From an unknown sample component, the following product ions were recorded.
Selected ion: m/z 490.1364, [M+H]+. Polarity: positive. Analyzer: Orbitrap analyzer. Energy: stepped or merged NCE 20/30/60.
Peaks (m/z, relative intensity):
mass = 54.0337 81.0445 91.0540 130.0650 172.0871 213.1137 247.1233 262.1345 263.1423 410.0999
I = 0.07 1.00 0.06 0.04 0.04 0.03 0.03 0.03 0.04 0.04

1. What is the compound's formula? C25H23N5O2S2
2. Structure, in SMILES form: N#Cc1ccc2c(c1)CN(S(=O)(=O)c1cccs1)C(Cc1ccccc1)CN2Cc1cnc[nH]1
